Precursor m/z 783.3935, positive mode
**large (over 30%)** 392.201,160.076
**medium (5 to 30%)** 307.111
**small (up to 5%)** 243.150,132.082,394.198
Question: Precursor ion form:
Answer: [2M+H]+
Question: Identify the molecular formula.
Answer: C20H29N3O3S
Question: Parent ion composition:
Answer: C40H59N6O6S2+
Question: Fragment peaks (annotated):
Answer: 307.111 C15H19N2O3S+; 243.150 C15H19N2O+; 160.076 C10H10NO+
Question: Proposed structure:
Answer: CN1CCc2ccc(C(=O)N3CCCC(S(=O)(=O)NC4CCCC4)C3)cc21
Question: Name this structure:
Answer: N-cyclopentyl-1-(1-methyl-2,3-dihydro-1H-indole-6-carbonyl)piperidine-3-sulfonamide
Question: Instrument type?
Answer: Bruker timsTOF Pro 2
Question: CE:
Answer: 40 eV
Question: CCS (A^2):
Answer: 267.9
